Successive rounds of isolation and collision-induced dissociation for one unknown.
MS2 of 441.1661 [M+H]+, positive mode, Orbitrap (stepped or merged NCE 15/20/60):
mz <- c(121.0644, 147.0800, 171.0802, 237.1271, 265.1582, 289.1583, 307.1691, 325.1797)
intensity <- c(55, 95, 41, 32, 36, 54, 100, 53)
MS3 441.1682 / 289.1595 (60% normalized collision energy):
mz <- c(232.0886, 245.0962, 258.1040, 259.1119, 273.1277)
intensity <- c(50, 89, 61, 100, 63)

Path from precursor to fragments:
C21H30O8P+, minus H9O7P gives C21H21O+
Question: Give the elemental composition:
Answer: C21H29O8P
Question: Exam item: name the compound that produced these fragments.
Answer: Prednisolone phosphate
Question: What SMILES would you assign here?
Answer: CC12C=CC(=O)C=C1CCC1C2C(O)CC2(C)C1CCC2(O)C(=O)COP(=O)(O)O
